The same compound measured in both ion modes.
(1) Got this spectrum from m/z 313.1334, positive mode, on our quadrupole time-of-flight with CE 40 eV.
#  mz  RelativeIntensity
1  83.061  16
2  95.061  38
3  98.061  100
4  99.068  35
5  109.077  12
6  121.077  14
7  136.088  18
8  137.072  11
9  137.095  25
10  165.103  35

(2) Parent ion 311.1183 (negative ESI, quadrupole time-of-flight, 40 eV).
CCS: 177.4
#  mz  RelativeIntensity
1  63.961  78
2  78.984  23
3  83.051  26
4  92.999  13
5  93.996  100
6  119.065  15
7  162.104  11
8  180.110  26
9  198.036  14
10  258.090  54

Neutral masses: 312.1261 from 313.1334 as [M+H]+; 312.1256 from 311.1183 as [M-H]-.
formula	C13H20N4O3S
fragments	from the [M-H]- precursor, 119.065 C4H11N2S-, 93.996 CH4NO2S-, 83.051 C5H7O-, 78.984 CH3O2S-, 63.961 O2S-
smiles	Cn1cc(C2OCCCC2NS(=O)(=O)CCCC#N)cn1
